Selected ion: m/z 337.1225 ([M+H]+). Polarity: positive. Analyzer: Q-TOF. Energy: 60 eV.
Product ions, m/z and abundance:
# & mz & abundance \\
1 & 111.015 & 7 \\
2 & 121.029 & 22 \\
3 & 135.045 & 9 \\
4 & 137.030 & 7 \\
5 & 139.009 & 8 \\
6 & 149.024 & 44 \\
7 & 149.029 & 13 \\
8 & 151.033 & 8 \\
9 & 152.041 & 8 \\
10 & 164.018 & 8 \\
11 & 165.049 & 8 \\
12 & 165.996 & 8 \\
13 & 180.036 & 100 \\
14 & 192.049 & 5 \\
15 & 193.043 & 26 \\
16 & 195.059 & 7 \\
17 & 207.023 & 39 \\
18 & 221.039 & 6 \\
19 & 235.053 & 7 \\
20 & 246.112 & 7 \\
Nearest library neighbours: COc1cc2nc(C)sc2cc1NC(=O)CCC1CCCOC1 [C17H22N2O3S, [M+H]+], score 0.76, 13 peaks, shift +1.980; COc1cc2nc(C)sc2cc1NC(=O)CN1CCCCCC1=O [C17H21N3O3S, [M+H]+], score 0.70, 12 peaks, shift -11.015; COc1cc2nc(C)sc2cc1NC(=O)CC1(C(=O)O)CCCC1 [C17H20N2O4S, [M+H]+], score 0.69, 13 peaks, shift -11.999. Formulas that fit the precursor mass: C16H20N2O4S (+2.5 ppm), C9H20F3N4O4P (-6.6 ppm), C21H20O2S (-9.5 ppm); 79 CHNOPSFCl formulas within 10 ppm. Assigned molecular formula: C16H20N2O4S. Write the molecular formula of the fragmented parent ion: C16H21N2O4S+. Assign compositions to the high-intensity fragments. 207.023 C9H7N2O2S+, 193.043 C9H9N2OS+, 180.036 C8H8N2OS+, 165.049 C8H9N2S+, 121.029 C7H5O2+. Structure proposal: O=C(CC(C)(C)CC(=O)O)Nc1cc2sc(C)nc2cc1OC. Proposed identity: 4-[(5-methoxy-2-methyl-1,3-benzothiazol-6-yl)carbamoyl]-3,3-dimethylbutanoic acid.
